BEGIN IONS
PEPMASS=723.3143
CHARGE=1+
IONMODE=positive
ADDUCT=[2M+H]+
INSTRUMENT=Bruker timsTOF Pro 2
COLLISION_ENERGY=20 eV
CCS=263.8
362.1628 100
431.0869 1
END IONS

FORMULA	C20H19N5O2
